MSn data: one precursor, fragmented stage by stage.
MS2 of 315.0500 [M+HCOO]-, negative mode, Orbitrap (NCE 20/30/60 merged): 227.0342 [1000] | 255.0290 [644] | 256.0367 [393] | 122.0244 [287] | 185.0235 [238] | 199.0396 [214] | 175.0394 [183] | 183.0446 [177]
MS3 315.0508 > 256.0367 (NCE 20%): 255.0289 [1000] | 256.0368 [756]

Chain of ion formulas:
C16H11O7- -(C2H3O2)-> C14H8O5-
Composition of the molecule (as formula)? C15H10O5
What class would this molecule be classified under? Anthracenes / Anthraquinones
Can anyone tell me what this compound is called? emodin
What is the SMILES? Cc1cc(O)c2c(c1)C(=O)c1cc(O)cc(O)c1C2=O
